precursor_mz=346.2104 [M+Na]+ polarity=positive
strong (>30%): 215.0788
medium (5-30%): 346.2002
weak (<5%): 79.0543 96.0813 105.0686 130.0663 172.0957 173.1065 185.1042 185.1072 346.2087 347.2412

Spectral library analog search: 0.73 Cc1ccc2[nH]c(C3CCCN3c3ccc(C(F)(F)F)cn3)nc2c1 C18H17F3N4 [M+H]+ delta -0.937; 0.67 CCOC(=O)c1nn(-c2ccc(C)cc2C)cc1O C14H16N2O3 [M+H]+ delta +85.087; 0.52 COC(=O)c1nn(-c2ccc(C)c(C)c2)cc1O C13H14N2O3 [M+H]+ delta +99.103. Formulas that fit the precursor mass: C17H29N3O3 (+0.9 ppm), C14H30FN3O4 (-2.6 ppm), C15H34NO4P (-4.2 ppm), C17H29F4N (-7.5 ppm), C13H25N9O (+9.2 ppm); 15 CHNOPSFCl formulas within 10 ppm. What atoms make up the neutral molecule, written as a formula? C17H29N3O3. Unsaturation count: 5. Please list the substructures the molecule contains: amide; alcohol; pyrimidine. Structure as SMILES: CCC(CC)C(O)CNC(=O)c1c(C)nc(C(C)(C)C)[nH]c1=O. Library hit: 2-tert-butyl-N-(3-ethyl-2-hydroxypentyl)-4-methyl-6-oxo-1,6-dihydropyrimidine-5-carboxamide. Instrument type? Bruker timsTOF Pro 2. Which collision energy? 40 eV. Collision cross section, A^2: 194.1.
